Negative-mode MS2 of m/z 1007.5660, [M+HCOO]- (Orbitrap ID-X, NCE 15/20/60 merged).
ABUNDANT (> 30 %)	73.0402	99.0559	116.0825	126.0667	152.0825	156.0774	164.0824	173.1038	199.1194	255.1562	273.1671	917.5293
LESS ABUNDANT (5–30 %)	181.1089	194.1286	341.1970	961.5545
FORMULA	C43H74N14O11
RDBE	14
GROUPS	amide; lactam; alcohol; primary amine; benzene ring
NAME	PMBN
SMILES	C1(=O)NC(Cc2ccccc2)C(=O)NC(CC(C)C)C(=O)NC(CCN)C(=O)NC(CCN)C(=O)NC(C(C)O)C(=O)NCCC(NC(=O)C(CCN)NC(=O)C(N)C(C)O)C(=O)NC1CCN
